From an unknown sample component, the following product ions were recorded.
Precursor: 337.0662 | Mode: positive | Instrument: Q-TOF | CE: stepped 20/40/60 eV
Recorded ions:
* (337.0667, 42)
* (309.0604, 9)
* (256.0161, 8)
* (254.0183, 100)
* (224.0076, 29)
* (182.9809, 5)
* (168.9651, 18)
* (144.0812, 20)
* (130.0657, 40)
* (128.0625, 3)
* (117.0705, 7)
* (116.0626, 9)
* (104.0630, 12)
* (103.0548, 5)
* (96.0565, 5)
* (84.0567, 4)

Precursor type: [M+H]+. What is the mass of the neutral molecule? 336.0586. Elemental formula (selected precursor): C14H18BrN4O+. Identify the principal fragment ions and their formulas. 254.0183 C11H13BrNO+; 224.0076 C10H11BrN+; 130.0657 C9H8N+. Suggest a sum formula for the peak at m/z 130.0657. C9H8N+. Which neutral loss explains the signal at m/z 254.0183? C3H5N3. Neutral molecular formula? C14H17BrN4O. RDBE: 8. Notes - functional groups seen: tertiary amine, benzene ring, morpholine, aryl bromide. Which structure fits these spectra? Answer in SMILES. Cn1nncc1CN1CCOC(c2ccccc2Br)C1.
